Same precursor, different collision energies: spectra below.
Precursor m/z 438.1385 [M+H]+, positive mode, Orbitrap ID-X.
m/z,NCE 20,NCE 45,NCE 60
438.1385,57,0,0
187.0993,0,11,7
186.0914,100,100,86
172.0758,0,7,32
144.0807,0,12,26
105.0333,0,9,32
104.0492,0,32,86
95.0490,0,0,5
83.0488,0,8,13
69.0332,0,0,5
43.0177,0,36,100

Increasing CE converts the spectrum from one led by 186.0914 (C12H12NO+) to one led by 43.0177 (C2H3O+).
1. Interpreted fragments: 187.0993 C12H13NO+; 186.0914 C12H12NO+; 172.0758 C11H10NO+; 144.0807 C10H10N+; 43.0177 C2H3O+
2. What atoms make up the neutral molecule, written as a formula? C24H23NO5S
3. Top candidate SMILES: COC(Cc1ccc(OCCc2nc(-c3ccccc3)oc2C)c2ccsc12)C(=O)O
4. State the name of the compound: Aleglitazar
